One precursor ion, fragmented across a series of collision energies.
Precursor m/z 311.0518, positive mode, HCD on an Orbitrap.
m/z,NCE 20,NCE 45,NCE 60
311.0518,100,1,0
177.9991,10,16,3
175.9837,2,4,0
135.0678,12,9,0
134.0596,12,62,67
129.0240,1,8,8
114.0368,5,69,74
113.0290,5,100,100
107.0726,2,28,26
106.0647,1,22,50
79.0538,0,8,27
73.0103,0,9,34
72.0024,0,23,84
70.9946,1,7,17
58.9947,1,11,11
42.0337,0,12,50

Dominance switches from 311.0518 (C13H15N2O3S2+) to 113.0290 (C5H7NS+) across the collision energy range.
1. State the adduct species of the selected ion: [M+H]+
2. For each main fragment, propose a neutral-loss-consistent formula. 177.9991 C5H8NO2S2+, 135.0678 C8H9NO+, 134.0596 C8H8NO+, 114.0368 C5H8NS+, 113.0290 C5H7NS+, 107.0726 C7H9N+, 106.0647 C7H8N+, 79.0538 C6H7+
3. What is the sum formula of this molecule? C13H14N2O3S2
4. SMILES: Cc1nc(C)c(S(=O)(=O)Nc2ccc3c(c2)COC3)s1
5. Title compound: N-(1,3-dihydro-2-benzofuran-5-yl)-2,4-dimethyl-1,3-thiazole-5-sulfonamide
